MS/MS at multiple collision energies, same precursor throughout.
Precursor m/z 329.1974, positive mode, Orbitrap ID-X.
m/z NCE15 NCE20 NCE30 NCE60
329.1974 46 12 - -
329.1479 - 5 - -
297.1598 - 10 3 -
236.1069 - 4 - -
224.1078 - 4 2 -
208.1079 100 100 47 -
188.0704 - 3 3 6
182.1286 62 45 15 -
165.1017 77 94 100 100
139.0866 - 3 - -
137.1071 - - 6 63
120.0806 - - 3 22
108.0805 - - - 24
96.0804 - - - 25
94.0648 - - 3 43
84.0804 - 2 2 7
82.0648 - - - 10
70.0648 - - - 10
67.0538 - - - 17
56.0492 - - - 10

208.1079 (C10H14N3O2+) rules the low-energy spectrum, and 165.1017 (C9H13N2O+) rules the high-energy one.
ADDUCT: [M+H]+
FORMULA: C18H24N4O2
SMILES: Cc1c(C2CCN(C(=O)NCCc3ccccc3)CC2)noc1N
NAME: 4-(5-AMINO-4-METHYL-1,2-OXAZOL-3-YL)-N-(2-PHENYLETHYL)PIPERIDINE-1-CARBOXAMIDE
